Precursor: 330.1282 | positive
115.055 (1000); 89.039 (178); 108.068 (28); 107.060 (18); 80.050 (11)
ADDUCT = [M+H]+
NEUTRAL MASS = 329.1198
FORMULA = C17H19N3O2S
FRAGMENTS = 115.055 C9H7+
SMILES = Cn1cc(C2CS(=O)(=O)CCN2CC#Cc2ccccc2)cn1
INSTRUMENT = Bruker timsTOF Pro 2
COLLISION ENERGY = 60 eV
